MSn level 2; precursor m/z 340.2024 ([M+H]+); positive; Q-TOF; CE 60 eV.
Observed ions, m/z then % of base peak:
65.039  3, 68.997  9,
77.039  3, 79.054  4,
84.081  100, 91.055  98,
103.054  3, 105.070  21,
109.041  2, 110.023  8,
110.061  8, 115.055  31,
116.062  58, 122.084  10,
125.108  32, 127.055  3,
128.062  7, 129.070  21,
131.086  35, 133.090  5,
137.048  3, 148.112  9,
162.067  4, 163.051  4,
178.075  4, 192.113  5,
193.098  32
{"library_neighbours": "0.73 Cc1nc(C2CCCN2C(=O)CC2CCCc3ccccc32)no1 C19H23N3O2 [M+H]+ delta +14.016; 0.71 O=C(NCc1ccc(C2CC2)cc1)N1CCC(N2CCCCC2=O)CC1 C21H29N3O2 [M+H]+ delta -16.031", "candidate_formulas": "C13H25N9S (-0.7 ppm), C20H25N3O2 (+1.3 ppm), C10H23F2N9O2 (+2.5 ppm), C12H29N5O4S (+3.2 ppm), C18H24F3N3 (+8.5 ppm); 29 CHNOPSFCl formulas within 10 ppm", "formula": "C20H25N3O2", "precursor_ion": "C20H26N3O2+", "diagnostic_ions": "91.055 = benzyl/tropylium", "smiles": "c1(C2CC2NC(=O)c2c(C)nc(C(C)(C)C)[nH]c2=O)ccccc1C"}
